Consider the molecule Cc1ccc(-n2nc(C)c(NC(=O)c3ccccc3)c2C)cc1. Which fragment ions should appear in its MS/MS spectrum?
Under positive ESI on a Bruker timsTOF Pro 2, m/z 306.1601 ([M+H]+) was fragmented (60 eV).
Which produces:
77.039 100 C6H5+
91.055 15 C7H7+
105.034 45 C7H5O+
129.058 2
132.082 7
143.074 4
144.081 4
169.077 5 C11H9N2+
CCS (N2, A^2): 180.7
